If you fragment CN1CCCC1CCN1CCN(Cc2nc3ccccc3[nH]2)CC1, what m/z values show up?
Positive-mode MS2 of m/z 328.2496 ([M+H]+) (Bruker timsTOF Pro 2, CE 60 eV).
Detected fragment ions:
(131.060 33) "C8H7N2+"|(113.107 12) "C6H13N2+"|(112.112 69) "C7H14N+"|(111.091 10) "C6H11N2+"|(98.084 31) "C5H10N2+"|(84.081 100) "C5H10N+"|(82.065 12) "C5H8N+"|(70.065 32) "C4H8N+"
Collision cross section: 178.2
